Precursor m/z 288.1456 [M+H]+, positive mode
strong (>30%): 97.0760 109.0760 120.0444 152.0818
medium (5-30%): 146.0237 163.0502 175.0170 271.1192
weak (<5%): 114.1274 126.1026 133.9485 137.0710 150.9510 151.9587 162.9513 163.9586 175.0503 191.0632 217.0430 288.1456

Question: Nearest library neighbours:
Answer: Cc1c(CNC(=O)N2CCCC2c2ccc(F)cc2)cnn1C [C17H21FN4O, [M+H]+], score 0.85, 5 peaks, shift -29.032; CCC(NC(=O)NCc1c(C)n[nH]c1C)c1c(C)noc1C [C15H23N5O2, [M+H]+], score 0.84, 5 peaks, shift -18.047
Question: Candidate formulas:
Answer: C14H17N5O2 (+0.3 ppm), C9H18ClN9 (+3.3 ppm), C11H18FN5O3 (-3.6 ppm); 9 CHNOPSFCl formulas within 5 ppm
Question: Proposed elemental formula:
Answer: C14H17N5O2
Question: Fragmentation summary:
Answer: 271.1192 C14H15N4O2+, 163.0502 C8H7N2O2+, 152.0818 C7H10N3O+, 146.0237 C8H4NO2+, 120.0444 C7H6NO+, 109.0760 C6H9N2+, 97.0760 C5H9N2+
Question: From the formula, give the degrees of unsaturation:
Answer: 9
Question: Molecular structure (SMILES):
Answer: Cc1cc(CNC(=O)Nc2ccc(C(N)=O)cc2)n(C)n1
Question: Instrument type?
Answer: Orbitrap ID-X
Question: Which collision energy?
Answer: 30% (normalized)
